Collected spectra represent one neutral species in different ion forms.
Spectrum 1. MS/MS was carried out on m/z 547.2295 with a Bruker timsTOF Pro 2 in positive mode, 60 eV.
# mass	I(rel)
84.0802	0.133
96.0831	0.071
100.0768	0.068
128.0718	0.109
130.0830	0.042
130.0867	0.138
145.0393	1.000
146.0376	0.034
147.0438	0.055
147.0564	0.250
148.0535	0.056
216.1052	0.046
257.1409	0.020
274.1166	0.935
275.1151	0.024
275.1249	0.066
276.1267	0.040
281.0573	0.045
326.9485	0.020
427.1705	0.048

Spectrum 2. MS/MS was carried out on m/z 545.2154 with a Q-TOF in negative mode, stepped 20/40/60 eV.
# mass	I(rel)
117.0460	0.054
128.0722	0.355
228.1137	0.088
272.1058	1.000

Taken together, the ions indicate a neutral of 273.1111 from 547.2295 as [2M+H]+, 273.1113 from 545.2154 as [2M-H]-.
formula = C14H15N3O3
fragments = from the [2M+H]+ precursor, 274.1166 C14H16N3O3+, 147.0564 C8H7N2O+, 145.0393 C8H5N2O+, 130.0867 C6H12NO2+, 84.0802 C5H10N+
smiles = O=C(O)C1CCCN(C(=O)c2c[nH]c3ncccc23)C1
